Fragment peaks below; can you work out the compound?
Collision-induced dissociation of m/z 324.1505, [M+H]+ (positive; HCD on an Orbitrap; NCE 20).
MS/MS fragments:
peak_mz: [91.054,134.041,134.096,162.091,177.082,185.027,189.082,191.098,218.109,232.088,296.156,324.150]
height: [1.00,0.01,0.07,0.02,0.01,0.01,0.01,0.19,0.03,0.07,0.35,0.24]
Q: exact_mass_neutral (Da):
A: 323.1434
Q: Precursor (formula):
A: C19H19FN3O+
Q: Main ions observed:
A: 296.156 C18H19FN3+; 232.088 C12H11FN3O+; 191.098 C11H12FN2+; 134.096 C9H12N+; 91.054 C7H7+
Q: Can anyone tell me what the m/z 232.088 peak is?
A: C12H11FN3O+
Q: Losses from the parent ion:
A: CO (carbon monoxide) to 296.156, C7H8 (toluene) to 232.088
Q: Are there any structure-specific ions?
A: 91.054 = benzyl/tropylium
Q: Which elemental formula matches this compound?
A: C19H18FN3O
Q: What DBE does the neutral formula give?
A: 12
Q: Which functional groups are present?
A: lactam, tertiary amine, nitrile, benzene ring, piperazine, aryl fluoride
Q: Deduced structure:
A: N#Cc1ccc(CN2CCN(Cc3ccccc3)C(=O)C2)c(F)c1
